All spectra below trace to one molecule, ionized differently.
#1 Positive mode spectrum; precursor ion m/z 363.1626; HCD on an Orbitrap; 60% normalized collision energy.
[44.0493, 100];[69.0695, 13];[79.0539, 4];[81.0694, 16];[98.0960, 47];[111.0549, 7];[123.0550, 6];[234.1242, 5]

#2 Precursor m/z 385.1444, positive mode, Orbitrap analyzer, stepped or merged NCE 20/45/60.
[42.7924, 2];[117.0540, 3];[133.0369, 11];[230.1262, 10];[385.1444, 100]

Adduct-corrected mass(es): 362.1553 from 363.1626 as [M+H]+, 362.1552 from 385.1444 as [M+Na]+.
Chemical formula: C18H20F2N4O2. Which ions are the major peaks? from the [M+Na]+ precursor, 230.1262 C11H17N3NaO+; 133.0369 C5H6N2NaO+. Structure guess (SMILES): Cc1cnc(OCC2CCCN(C(=O)Nc3c(F)cccc3F)C2)nc1.
